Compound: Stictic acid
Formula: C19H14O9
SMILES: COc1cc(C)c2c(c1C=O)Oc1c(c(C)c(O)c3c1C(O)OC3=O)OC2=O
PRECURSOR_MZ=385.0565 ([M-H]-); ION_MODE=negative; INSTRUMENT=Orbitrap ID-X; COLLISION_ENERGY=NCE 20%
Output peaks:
large (>30%) at m/z 341.0656 [C18H13O7-] / 297.0757 [C17H13O5-] / 385.0557 [C19H13O9-].
medium (5-30%) at m/z 282.0525 [C16H10O5-] / 238.0625 [C15H10O3-] / 55.0183 / 267.0291 [C15H7O5-] / 253.0860 [C16H13O3-].
small (<5%) at m/z 243.0652 / 254.0575 [C15H10O4-] / 265.0497 [C16H9O4-] / 269.0809 [C16H13O4-].
